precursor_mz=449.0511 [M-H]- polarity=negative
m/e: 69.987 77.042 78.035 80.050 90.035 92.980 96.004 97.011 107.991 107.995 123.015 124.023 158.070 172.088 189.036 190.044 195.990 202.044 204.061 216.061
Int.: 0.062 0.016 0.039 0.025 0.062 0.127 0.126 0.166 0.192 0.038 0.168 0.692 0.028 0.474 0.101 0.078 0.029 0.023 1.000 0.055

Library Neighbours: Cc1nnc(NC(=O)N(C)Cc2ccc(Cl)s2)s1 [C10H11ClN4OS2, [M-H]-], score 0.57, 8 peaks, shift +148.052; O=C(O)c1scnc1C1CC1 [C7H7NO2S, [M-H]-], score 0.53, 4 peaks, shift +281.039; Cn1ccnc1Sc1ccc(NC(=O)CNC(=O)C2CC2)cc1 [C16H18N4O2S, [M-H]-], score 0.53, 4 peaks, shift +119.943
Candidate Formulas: C19H19ClN4O3S2 (-0.7 ppm), C26H17Cl2FO2 (-1.3 ppm), C22H12ClF5N2O (+5.7 ppm); 411 CHNOPSFCl formulas within 10 ppm
Formula: C19H19ClN4O3S2
Precursor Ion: C19H18ClN4O3S2-
Fragments: 204.061 C10H10N3S-, 172.088 C10H10N3-, 124.023 C6H6NS-, 123.015 C6H5NS-, 107.991 C5H2NS-
Smiles: Cc1ccc(-c2nnc(SCC(=O)N(C)Cc3ccc(Cl)s3)n2CC(=O)O)cc1
Instrument: Bruker timsTOF Pro 2
Collision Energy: 60 eV
Ccs: 206.1
